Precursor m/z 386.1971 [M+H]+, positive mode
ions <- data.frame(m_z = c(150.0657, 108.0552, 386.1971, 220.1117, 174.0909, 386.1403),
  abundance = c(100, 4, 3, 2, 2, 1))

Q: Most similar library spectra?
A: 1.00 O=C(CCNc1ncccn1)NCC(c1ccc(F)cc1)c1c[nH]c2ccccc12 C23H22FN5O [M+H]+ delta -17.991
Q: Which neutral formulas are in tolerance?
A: C23H23N5O (-1.1 ppm), C12H25F2N7O5 (+3.4 ppm), C11H26F2N9O2P (-4.4 ppm); 28 CHNOPSFCl formulas within 5 ppm
Q: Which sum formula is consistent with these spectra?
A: C23H23N5O
Q: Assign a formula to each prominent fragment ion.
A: 150.0657 C7H8N3O+; 108.0552 C5H6N3+
Q: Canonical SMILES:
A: O=C(CCNc1ncccn1)NCC(c1ccccc1)c1c[nH]c2ccccc12
Q: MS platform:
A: Orbitrap ID-X
Q: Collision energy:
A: NCE 20
